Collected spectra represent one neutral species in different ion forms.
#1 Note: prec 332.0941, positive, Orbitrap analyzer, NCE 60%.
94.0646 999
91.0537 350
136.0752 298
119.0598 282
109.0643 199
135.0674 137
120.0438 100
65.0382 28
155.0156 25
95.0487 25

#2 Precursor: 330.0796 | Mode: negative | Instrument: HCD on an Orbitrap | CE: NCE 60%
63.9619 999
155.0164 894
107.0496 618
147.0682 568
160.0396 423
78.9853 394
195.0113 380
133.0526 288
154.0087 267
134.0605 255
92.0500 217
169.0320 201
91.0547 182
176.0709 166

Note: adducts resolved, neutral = 331.0868 from 332.0941 as [M+H]+, 331.0869 from 330.0796 as [M-H]-.
Question: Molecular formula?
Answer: C17H17NO4S
Question: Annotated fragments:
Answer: from the [M+H]+ precursor, 136.0752 C8H10NO+, 135.0674 C8H9NO+, 120.0438 C7H6NO+, 94.0646 C6H8N+, 91.0537 C7H7+
Question: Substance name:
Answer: N-(4-{2-[(4-methylphenyl)sulfonyl]acetyl}phenyl)acetamide
Question: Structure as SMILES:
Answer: O=S(=O)(CC(=O)c1ccc(NC(C)=O)cc1)c1ccc(C)cc1
